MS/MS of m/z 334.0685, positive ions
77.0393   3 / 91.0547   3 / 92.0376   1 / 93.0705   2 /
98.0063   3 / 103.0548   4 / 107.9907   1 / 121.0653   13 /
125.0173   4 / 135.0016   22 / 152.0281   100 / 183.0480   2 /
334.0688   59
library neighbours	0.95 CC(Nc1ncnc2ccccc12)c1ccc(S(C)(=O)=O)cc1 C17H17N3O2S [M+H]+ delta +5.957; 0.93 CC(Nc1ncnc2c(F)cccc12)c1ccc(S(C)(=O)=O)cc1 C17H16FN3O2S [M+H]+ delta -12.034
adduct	[M+H]+
formula	C15H15N3O2S2
fragments	152.0281 C6H6N3S+; 135.0016 C6H3N2S+; 103.0548 C8H7+; 77.0393 C6H5+
diagnostic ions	91.0547 = benzyl/tropylium, 77.0393 = phenyl
smiles	CC(Nc1ncnc2ccsc12)c1ccc(S(C)(=O)=O)cc1
instrument	Bruker timsTOF Pro 2
collision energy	stepped 20/40/60 eV
ccs	184.3
